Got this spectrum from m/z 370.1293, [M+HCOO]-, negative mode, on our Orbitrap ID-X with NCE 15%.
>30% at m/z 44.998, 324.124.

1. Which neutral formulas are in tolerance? C9H17F2N7O4 (+0.3 ppm), C19H19NO4 (-1.0 ppm), C10H21FN5O4P (-1.3 ppm), C12H21F6NS (+3.7 ppm), C12H16F5N5 (-4.6 ppm); 24 CHNOPSFCl formulas within 5 ppm
2. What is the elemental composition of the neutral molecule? C19H19NO4
3. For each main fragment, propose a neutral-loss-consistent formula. 324.124 C19H18NO4-; 44.998 CHO2-
4. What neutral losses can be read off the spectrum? CH2O2 (formic acid from the adduct) to 324.124
5. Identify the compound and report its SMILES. O=C(NCC(O)(c1ccccc1)C1CC1)c1ccc2c(c1)OCO2
